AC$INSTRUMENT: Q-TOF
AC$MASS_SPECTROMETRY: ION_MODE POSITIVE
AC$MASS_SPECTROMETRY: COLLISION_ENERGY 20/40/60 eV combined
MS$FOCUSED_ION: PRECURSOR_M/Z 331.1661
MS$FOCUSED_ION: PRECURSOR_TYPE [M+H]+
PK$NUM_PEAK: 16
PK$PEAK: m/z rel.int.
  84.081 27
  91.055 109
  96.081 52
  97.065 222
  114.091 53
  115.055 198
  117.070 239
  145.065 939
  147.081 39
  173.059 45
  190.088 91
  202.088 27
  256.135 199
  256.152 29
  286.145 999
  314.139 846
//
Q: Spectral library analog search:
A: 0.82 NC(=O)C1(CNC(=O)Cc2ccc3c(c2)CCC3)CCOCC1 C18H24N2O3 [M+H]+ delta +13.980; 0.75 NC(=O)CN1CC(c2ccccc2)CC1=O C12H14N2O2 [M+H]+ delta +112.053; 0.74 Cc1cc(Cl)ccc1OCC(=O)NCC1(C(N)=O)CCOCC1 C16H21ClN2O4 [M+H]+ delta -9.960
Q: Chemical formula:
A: C18H22N2O4
Q: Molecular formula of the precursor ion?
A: C18H23N2O4+
Q: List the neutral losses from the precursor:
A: H3N (ammonia) to 314.139; CH3NO (formamide (or NH3 + CO)) to 286.145
Q: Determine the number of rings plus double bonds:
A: 9
Q: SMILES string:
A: CC(C(=O)NCC1(C(N)=O)CCOCC1)c1cc2ccccc2o1
